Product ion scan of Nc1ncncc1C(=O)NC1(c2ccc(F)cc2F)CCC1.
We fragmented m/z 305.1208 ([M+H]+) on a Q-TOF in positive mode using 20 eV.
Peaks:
m/z;abundance;ion
305.1217;59;C15H15F2N4O+
167.0674;65;C10H9F2+
139.0619;100;C5H7N4O+
127.0358;3;C7H5F2+
122.0354;8;C5H4N3O+
CCS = 172.1
